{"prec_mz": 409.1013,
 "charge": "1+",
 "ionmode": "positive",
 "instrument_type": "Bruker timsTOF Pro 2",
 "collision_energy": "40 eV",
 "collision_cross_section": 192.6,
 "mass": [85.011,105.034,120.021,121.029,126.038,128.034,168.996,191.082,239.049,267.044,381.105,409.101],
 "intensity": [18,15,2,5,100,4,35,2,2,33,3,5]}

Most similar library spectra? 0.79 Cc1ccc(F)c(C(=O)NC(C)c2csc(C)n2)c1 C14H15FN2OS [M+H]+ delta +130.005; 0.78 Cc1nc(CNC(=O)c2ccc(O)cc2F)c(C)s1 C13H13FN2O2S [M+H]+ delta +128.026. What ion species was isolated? [M+H]+. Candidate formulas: C18H16N8S2 (+0.2 ppm), C12H24O13S (+0.6 ppm), C17H20N4O4S2 (+3.5 ppm), C22H17F5S (-7.6 ppm), C9H18F6N4O5S (+9.3 ppm); 230 CHNOPSFCl formulas within 10 ppm. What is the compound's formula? C17H20N4O4S2. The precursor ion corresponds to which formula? C17H21N4O4S2+. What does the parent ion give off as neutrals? CO (carbon monoxide) to 381.105. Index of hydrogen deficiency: 10. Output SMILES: c1(C(=O)NCCc2csc(C)n2)cccc(S(=O)(=O)N2CCNC(=O)C2)c1.
